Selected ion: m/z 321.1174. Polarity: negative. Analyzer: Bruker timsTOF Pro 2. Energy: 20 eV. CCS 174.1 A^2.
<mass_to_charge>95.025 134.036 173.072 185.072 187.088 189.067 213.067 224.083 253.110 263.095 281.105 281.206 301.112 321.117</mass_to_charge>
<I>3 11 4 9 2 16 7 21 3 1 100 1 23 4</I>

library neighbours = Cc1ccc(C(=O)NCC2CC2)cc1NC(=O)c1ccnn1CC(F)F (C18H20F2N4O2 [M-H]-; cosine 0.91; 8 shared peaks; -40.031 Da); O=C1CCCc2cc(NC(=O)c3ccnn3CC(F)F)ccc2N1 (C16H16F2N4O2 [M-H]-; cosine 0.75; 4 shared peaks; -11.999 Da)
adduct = [M-H]-
formula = C15H16F2N4O2
fragments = 301.112 C15H14FN4O2-, 281.105 C15H13N4O2-, 224.083 C13H10N3O-, 213.067 C12H9N2O2-, 189.067 C10H9N2O2-, 185.072 C11H9N2O-, 173.072 C10H9N2O-, 134.036 C6H4N3O-
neutral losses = FH (hydrogen fluoride) to 301.112
groups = amide, benzene ring, pyrazole
smiles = O=C(Nc1cc(C(=O)NC)ccc1C)c1ccnn1CC(F)F
